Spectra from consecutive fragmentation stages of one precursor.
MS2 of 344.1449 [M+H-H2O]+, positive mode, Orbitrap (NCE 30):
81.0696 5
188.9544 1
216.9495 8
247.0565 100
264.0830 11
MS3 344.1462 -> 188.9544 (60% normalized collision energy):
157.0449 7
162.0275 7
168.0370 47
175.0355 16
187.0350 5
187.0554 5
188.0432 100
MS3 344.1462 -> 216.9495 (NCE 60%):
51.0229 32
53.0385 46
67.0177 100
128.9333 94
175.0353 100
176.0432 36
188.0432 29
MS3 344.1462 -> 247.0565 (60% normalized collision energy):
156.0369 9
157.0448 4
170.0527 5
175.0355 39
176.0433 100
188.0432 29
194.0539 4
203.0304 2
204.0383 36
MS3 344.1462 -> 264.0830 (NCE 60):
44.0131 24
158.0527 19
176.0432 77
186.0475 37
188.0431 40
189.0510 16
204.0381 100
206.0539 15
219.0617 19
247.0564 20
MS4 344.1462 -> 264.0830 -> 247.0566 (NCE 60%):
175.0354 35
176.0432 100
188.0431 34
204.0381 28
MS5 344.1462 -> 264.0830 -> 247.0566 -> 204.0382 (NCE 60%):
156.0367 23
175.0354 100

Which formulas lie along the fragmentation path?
C20H20F2NO2+ -(C6H11N)-> C14H9F2O2+
C20H20F2NO2+ -(C6H8)-> C14H12F2NO2+ -(H3N)-> C14H9F2O2+ -(C2H3O)-> C12H6F2O+
So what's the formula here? C20H21F2NO3. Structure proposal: C(CC1(O)CCC1)NC(=O)c1ccc(-c2ccc(OC)cc2F)cc1F.
